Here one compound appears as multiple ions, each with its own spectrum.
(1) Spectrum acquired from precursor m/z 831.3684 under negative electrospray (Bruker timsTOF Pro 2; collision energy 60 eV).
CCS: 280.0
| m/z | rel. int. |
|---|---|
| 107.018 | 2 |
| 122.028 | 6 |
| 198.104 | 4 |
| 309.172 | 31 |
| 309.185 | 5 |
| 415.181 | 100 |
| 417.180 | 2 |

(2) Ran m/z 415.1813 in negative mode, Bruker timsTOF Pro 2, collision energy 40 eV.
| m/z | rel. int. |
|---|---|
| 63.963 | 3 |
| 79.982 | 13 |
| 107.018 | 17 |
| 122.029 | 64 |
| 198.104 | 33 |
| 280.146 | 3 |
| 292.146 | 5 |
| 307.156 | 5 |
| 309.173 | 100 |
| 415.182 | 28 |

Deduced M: 416.1878 from 831.3684 as [2M-H]-, 416.1886 from 415.1813 as [M-H]-.
1. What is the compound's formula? C21H28N4O3S
2. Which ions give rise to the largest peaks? from the [M-H]- precursor, 309.173 C18H21N4O-, 198.104 C12H12N3-, 122.029 C3H8NO2S-, 107.018 C3H7O2S-, 79.982 H2NO2S-
3. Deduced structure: c1ccccc1-n1nc2c(c1NC(=O)C1CCN(S(=O)(=O)CCC)CC1)CCC2
4. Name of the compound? N-{2-phenyl-2H,4H,5H,6H-cyclopenta[c]pyrazol-3-yl}-1-(propane-1-sulfonyl)piperidine-4-carboxamide
